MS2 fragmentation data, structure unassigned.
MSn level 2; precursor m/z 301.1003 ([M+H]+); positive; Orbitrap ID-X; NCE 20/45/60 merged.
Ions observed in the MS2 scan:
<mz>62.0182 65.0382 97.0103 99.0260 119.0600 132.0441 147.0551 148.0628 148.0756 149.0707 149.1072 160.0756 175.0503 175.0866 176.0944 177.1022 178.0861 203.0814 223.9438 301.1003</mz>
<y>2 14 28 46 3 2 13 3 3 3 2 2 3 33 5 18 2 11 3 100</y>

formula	C16H16N2O2S
smiles	CCN1C(=O)Cc2cc(NC(=O)Cc3cccs3)ccc21
